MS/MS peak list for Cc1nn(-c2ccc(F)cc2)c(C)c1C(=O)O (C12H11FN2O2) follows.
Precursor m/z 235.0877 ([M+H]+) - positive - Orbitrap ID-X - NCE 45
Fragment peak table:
42.034,13% 70.065,5% 103.054,13% 109.045,5%(C7H6F+) 110.040,8% 122.040,6% 123.060,12% 130.065,9% 133.045,11% 135.048,100% 136.056,11% 148.056,19% 149.063,11% 150.071,25% 151.066,42% 176.074,15%(C10H9FN2+) 191.098,72%(C11H12FN2+) 217.077,6%(C12H10FN2O+) 235.088,24%(C12H12FN2O2+)
